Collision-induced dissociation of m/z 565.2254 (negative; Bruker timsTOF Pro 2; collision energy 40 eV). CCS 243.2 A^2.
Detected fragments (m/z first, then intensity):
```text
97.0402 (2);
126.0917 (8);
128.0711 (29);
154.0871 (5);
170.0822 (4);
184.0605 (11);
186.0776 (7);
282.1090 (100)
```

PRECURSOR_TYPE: [2M-H]-
What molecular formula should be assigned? C12H17N3O5
Enter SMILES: Cc1noc(COCC(=O)N2CCCC(C(=O)O)C2)n1
